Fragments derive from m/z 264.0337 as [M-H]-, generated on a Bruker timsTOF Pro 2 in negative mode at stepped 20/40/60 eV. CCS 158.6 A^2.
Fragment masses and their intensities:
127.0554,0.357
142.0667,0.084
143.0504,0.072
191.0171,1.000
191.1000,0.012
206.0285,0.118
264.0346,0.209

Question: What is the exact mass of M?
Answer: 265.0409
Question: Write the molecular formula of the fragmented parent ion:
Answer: C12H10NO4S-
Question: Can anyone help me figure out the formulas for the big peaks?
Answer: 206.0285 C10H8NO2S-; 191.0171 C10H7O2S-; 127.0554 C10H7-
Question: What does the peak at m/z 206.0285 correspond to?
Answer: C10H8NO2S-
Question: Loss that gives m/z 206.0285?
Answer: C2H2O2
Question: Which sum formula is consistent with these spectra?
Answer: C12H11NO4S
Question: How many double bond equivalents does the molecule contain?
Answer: 8
Question: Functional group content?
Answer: carboxylic acid; sulfonamide; benzene ring
Question: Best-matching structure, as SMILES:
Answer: O=C(O)CNS(=O)(=O)c1ccc2ccccc2c1
Question: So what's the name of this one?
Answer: 2-(naphthalene-2-sulfonamido)acetic acid
